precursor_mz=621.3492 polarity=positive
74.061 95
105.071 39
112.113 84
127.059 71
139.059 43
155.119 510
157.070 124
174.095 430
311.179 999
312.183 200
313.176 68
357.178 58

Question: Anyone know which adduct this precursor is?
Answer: [2M+H]+
Question: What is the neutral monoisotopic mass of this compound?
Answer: 310.1715
Question: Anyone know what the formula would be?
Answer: C16H26N2O2S
Question: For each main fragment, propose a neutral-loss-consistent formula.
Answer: 174.095 C8H16NOS+; 157.070 C8H13OS+; 155.119 C8H15N2O+
Question: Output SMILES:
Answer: C1C(NC(=O)NCC2CC=CCC2)CCOC12CCSC2
Question: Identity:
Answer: 1-[(cyclohex-3-en-1-yl)methyl]-3-{6-oxa-2-thiaspiro[4.5]decan-9-yl}urea
Question: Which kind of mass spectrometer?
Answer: Bruker timsTOF Pro 2
Question: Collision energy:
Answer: stepped 20/40/60 eV
Question: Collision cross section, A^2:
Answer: 256.9
